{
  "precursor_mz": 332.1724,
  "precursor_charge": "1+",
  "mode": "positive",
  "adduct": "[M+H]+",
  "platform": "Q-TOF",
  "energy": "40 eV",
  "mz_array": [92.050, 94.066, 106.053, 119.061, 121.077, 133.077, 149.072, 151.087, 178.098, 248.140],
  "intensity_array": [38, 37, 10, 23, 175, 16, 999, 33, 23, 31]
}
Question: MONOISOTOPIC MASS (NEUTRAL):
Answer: 331.1644
Question: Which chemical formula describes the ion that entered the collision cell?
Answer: C16H22N5O3+
Question: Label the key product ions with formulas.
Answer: 248.140 C13H18N3O2+; 151.087 C8H11N2O+; 149.072 C8H9N2O+; 121.077 C7H9N2+; 92.050 C6H6N+
Question: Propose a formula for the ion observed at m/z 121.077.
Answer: C7H9N2+
Question: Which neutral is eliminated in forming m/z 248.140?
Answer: C3H4N2O
Question: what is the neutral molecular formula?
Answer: C16H21N5O3
Question: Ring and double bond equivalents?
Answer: 9
Question: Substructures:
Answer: amide, pyridine, morpholine
Question: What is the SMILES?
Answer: Cc1noc(C2CN(C(=O)c3cnccc3N(C)C)CC(C)O2)n1
